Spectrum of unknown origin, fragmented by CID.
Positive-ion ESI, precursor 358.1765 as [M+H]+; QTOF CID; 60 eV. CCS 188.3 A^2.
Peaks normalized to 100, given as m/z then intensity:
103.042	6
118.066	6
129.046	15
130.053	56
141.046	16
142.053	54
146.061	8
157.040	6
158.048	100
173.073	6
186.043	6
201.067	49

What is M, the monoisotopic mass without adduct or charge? 357.1689. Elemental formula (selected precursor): C19H24N3O4+. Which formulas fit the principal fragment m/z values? 201.067 C11H9N2O2+, 158.048 C9H6N2O+, 142.053 C9H6N2+, 141.046 C9H5N2+, 130.053 C8H6N2+. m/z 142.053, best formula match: C9H6N2+. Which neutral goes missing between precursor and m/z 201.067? C8H15NO2. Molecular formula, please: C19H23N3O4. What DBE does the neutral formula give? 10. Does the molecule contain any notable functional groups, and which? carboxylic acid, amide, methoxy, benzene ring, piperidine, pyrazole. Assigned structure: COc1ccc(-n2ccc(C(=O)N3CCCCC3CCC(=O)O)n2)cc1. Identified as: 3-{1-[1-(4-methoxyphenyl)-1H-pyrazole-3-carbonyl]piperidin-2-yl}propanoic acid.
